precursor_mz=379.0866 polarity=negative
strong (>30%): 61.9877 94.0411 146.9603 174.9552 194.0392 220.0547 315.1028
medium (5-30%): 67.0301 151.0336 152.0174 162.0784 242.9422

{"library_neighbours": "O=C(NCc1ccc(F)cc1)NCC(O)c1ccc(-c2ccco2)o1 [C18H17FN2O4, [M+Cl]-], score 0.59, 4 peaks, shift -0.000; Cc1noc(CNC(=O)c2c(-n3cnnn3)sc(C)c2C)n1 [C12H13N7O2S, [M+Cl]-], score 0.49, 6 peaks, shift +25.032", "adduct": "[M+Cl]-", "formula": "C14H16N8OS", "fragments": "152.0174 C7H6NOS-; 94.0411 C4H4N3-; 67.0301 C3H3N2-", "groups": "amide, thiophene, pyrimidine", "smiles": "Cc1sc(-n2cnnn2)c(C(=O)NCCNc2ncccn2)c1C", "instrument": "Orbitrap ID-X, MSn scans merged into one pseudo-MS2", "collision_energy": "NCE 15/20/40/60 merged"}
